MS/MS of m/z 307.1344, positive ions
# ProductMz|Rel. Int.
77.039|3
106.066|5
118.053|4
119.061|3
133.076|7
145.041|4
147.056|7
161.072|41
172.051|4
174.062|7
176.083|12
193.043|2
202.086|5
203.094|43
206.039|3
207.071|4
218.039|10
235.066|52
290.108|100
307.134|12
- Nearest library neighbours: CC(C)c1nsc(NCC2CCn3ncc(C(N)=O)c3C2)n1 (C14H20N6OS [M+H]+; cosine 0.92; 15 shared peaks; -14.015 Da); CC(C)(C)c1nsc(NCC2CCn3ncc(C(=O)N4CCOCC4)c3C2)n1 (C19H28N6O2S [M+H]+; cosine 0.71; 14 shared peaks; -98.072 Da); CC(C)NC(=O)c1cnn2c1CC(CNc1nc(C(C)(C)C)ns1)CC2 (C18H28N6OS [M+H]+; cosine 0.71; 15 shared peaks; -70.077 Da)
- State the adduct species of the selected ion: [M+H]+
- Formula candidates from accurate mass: C13H18N6OS (+2.8 ppm), C12H23ClN4OS (-3.2 ppm), C11H21F3O6 (-6.2 ppm); 40 CHNOPSFCl formulas within 10 ppm
- Which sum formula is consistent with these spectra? C13H18N6OS
- What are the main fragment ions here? 290.108 C13H16N5OS+; 176.083 C9H10N3O+; 161.072 C9H9N2O+; 147.056 C8H7N2O+; 133.076 C8H9N2+
- What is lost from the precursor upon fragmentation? H3N (ammonia) to 290.108
- Structural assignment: CCc1nsc(NCC2CCn3ncc(C(N)=O)c3C2)n1
- Which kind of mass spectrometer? Bruker timsTOF Pro 2
- Energy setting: stepped 20/40/60 eV
- Collision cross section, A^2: 167.8
